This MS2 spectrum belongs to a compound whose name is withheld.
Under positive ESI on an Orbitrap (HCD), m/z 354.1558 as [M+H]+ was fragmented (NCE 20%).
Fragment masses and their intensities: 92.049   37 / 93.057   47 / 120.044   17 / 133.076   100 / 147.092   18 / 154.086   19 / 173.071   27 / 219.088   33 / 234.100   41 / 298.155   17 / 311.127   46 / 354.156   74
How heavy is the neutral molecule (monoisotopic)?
353.1488
m/z 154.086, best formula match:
C8H12NO2+
Which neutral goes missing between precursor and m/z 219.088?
C8H9NO
Which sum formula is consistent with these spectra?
C18H19N5O3
Degrees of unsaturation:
12
Structure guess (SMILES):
COc1cc(NC(=O)c2nnn(Cc3ccncc3)c2C)cc(OC)c1
